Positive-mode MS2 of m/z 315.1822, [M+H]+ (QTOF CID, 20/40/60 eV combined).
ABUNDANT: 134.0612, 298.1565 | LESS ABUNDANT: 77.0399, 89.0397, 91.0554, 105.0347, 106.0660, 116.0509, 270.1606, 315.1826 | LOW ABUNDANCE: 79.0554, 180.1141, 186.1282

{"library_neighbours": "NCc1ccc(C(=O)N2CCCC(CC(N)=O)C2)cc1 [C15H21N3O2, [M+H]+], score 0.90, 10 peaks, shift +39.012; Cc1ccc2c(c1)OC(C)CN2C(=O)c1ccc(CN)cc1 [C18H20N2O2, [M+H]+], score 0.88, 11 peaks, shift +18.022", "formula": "C17H22N4O2", "precursor_ion": "C17H23N4O2+", "fragments": "298.1565 C17H20N3O2+; 134.0612 C8H8NO+; 89.0397 C7H5+", "groups": "amide, primary amine, benzene ring, piperidine", "smiles": "c1cc(CN)ccc1C(=O)N1CCCC(Cc2noc(C)n2)C1", "name": "1-(4-{3-[(5-methyl-1,2,4-oxadiazol-3-yl)methyl]piperidine-1-carbonyl}phenyl)methanamine"}
